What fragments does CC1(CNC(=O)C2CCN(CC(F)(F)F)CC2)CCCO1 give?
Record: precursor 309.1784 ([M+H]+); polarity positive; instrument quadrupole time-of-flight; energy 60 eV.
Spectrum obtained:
> 30 %: m/z 93.0575 106.0653 107.0729 110.0214 112.0370 138.0529 166.0842 176.0685
5–30 %: m/z 79.0546 82.0656 83.0107 92.0309 150.0534 156.0623 164.0681 194.0784
Collision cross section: 170.1
